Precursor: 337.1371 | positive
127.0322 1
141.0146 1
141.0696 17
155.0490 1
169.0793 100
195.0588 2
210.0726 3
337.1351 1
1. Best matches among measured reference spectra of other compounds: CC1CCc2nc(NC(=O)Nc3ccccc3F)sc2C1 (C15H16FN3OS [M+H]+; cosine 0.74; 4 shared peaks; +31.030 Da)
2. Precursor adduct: [M+H]+
3. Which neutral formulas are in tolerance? C14H19F3N2O4 (+0.4 ppm), C20H20N2OS (+0.6 ppm), C19H22ClFO2 (+1.7 ppm), C14H23Cl2FN4 (+4.3 ppm), C15H20F4N2S (+4.4 ppm); 32 CHNOPSFCl formulas within 5 ppm
4. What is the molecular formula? C20H20N2OS
5. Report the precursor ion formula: C20H21N2OS+
6. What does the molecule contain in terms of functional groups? amide, benzene ring, thiazole
7. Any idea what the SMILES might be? c1cc(CC(=O)Nc2nc3c(s2)CC(C)CC3)c2ccccc2c1
8. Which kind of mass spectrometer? Orbitrap ID-X
9. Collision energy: NCE 45%
